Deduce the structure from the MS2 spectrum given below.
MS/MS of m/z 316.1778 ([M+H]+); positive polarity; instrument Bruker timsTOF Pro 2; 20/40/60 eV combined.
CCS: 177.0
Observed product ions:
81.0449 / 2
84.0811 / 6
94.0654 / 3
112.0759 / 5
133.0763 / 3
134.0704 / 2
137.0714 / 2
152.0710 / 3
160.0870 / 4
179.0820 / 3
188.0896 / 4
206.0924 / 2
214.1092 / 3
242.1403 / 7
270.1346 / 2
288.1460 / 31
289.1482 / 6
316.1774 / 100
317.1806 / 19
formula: C16H21N5O2
smiles: CCOC(=O)C1CCCN(c2cncc(-n3ccnc3C)n2)C1
